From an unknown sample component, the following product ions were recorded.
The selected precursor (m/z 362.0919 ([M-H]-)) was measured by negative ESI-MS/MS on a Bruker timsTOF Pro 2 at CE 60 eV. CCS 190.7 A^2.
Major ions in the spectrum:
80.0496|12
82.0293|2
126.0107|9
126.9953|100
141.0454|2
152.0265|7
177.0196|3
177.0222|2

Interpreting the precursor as [M-H]- gives M = 362.0919 + 1.0073, i.e. 363.0992 Da.
Candidates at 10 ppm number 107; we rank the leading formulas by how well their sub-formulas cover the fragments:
C12H15F2N5O6 +0.4 ppm, 100%
C17H18ClN3O4 +1.6 ppm, 100%
C18H14ClN7 -2.1 ppm, 100%
Coverage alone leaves C17H18ClN3O4 and C18H14ClN7 tied. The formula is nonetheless C17H18ClN3O4 (+1.6 ppm, RDBE 10).
Given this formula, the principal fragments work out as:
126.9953 C6H4ClO-, loss of C11H13N3O3
80.0496 C5H6N-, loss of C12H11ClN2O4
Substructure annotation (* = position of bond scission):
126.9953 *Oc1ccccc1Cl
80.0496 *c1ccnc(*)c1
Formula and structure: C17H18ClN3O4; O=C(Nc1ccnc(Oc2ccccc2Cl)c1)N1CC(O)CC1CO
